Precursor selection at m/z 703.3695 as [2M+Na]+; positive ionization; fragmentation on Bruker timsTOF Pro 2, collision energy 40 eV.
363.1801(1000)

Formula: C19H24N4O2
Fragments: 363.1801 C19H24N4NaO2+
